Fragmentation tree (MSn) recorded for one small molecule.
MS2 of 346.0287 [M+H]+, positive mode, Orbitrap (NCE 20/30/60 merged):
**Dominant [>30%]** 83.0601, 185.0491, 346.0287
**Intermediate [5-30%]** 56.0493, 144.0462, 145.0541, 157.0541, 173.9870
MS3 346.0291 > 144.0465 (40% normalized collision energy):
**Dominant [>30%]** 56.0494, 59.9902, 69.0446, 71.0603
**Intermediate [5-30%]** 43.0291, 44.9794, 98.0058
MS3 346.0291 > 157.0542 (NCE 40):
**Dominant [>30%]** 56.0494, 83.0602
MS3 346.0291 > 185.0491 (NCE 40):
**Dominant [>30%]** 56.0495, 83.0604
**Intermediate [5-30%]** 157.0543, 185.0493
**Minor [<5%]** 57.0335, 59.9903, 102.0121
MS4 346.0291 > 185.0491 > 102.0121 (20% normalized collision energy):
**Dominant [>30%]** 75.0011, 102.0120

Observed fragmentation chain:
C12H14Cl2N5OS+ -(C8H6Cl2NO)-> C4H8N4S+
C12H14Cl2N5OS+ -(C7H5Cl2NO)-> C5H9N4S+
C12H14Cl2N5OS+ -(C6H5Cl2N)-> C6H9N4OS+
Formula:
C12H13Cl2N5OS
Which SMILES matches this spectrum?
c1(Cl)cc(Cl)cc(NC(=O)CSc2nnc(CC)n2N)c1
What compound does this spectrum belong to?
2-[(4-amino-5-ethyl-4H-1,2,4-triazol-3-yl)sulfanyl]-N-(3,5-dichlorophenyl)acetamide
